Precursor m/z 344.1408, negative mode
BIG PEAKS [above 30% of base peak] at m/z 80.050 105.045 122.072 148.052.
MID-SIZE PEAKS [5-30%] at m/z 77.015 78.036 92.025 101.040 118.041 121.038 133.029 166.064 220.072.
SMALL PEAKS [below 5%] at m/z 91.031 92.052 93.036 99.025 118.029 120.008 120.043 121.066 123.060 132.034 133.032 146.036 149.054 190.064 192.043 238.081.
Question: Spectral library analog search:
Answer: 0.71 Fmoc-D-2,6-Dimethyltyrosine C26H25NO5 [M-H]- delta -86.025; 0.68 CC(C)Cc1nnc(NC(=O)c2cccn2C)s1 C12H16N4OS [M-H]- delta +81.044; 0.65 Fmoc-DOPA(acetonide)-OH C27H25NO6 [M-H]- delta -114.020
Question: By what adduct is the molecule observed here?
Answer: [M-H]-
Question: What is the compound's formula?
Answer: C18H20FN3O3
Question: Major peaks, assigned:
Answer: 148.052 C7H6N3O-; 122.072 C6H8N3-; 105.045 C6H5N2-
Question: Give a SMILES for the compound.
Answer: CCOC(=O)c1[nH]nc(NC(=O)C(C)c2cccc(F)c2)c1C1CC1
Question: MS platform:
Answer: Bruker timsTOF Pro 2
Question: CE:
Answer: 60 eV
Question: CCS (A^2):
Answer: 187.8
